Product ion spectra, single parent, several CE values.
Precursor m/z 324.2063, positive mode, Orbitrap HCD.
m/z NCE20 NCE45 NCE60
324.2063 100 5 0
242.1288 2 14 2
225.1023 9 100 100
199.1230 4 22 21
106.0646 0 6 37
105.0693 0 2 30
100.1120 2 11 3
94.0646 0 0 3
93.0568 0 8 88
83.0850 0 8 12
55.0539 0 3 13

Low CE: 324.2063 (C20H26N3O+) most intense. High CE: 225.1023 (C14H13N2O+) most intense.
Adduct	[M+H]+
Fragments	242.1288 C14H16N3O+; 225.1023 C14H13N2O+; 199.1230 C13H15N2+; 106.0646 C7H8N+; 105.0693 C8H9+; 100.1120 C6H14N+; 93.0568 C6H7N+; 83.0850 C6H11+
Formula	C20H25N3O
Smiles	N(C(=O)NC1CCCCC1)c1cccc(CCc2ccccn2)c1
